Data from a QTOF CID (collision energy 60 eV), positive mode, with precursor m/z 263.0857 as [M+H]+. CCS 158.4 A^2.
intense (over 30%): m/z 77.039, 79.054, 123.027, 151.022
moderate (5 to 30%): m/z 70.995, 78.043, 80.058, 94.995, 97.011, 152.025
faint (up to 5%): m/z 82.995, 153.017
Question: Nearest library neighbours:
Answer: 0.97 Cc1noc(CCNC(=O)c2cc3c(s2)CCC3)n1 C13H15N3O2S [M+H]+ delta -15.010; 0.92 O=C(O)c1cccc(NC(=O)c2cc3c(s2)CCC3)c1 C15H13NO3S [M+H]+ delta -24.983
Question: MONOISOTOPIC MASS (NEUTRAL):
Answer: 262.0776
Question: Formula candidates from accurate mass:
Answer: C8H9F3N6O (-2.2 ppm), C13H14N2O2S (+3.1 ppm), C11H16FO4P (+5.3 ppm), C7H14ClF3N4O (-9.2 ppm), C14H15O3P (+9.7 ppm); 33 CHNOPSFCl formulas within 10 ppm
Question: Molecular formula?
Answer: C13H14N2O2S
Question: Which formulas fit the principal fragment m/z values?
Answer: 123.027 C7H7S+, 97.011 C5H5S+, 94.995 C5H3S+
Question: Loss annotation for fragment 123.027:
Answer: C6H8N2O2
Question: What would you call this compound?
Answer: 5-{4H,5H,6H-cyclopenta[b]thiophen-2-yl}-3-(oxolan-3-yl)-1,2,4-oxadiazole
Question: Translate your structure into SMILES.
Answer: c1c(-c2nc(C3CCOC3)no2)sc2c1CCC2
